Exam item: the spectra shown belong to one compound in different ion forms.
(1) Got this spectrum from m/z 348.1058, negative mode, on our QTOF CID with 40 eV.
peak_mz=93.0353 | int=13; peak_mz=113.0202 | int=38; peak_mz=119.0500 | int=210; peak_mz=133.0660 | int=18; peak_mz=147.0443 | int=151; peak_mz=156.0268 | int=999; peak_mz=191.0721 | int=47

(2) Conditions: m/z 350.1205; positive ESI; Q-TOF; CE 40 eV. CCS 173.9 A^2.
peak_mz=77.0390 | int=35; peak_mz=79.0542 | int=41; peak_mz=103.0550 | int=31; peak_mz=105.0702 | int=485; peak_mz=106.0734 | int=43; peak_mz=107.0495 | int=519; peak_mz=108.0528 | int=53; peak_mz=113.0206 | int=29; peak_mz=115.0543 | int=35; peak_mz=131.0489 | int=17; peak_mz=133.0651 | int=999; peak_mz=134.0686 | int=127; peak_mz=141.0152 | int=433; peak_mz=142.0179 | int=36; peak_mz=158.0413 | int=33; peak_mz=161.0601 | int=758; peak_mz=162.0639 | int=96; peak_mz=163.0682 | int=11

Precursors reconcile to 349.1131 from 348.1058 as [M-H]-, 349.1132 from 350.1205 as [M+H]+.
Q: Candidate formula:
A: C18H17F2NO4
Q: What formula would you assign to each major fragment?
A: from the [M+H]+ precursor, 161.0601 C10H9O2+; 141.0152 C7H3F2O+; 133.0651 C9H9O+; 107.0495 C7H7O+; 105.0702 C8H9+
Q: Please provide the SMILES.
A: c1cc(O)ccc1CC(CNC(=O)c1ccc(F)c(F)c1)C(=O)OC
Q: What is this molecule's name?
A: methyl 3-[(3,4-difluorophenyl)formamido]-2-[(4-hydroxyphenyl)methyl]propanoate
